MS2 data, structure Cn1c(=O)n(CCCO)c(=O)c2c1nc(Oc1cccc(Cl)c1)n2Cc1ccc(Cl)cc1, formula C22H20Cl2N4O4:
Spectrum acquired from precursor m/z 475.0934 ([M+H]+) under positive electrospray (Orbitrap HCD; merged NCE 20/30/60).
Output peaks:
+++ [>30%]: m/z 125.0152 [C7H6Cl+]
++ [5-30%]: m/z 457.0830 [C22H19Cl2N4O3+]
+ [<5%]: m/z 475.0938 [C22H21Cl2N4O4+],89.0385 [C7H5+]
